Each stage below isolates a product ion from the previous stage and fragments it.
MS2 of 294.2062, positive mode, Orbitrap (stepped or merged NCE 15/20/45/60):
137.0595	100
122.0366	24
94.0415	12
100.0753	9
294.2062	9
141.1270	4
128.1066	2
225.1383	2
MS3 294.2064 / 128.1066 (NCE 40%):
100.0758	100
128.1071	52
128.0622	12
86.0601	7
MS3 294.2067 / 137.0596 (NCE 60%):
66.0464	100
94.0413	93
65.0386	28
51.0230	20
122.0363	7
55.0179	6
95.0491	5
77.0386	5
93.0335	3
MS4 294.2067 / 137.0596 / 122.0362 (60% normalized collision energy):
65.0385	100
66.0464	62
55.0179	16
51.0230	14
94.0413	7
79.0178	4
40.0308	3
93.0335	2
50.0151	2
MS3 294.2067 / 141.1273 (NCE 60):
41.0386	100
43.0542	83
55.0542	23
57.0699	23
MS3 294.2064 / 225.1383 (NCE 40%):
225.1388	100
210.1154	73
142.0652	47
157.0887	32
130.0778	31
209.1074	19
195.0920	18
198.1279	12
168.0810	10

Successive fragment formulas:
C17H28NO3+, minus C10H14O2 gives C7H14NO+
C17H28NO3+, minus C9H19NO gives C8H9O2+, minus CH3 gives C7H6O2+
C17H28NO3+, minus C8H11NO2 gives C9H17O+
Ion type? [M+H]+. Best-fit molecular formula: C17H27NO3. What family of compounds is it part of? Methoxyphenols. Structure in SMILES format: CCCCCCCCC(=O)NCc1ccc(O)c(OC)c1. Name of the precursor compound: Nonivamide. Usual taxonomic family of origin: Solanaceae.
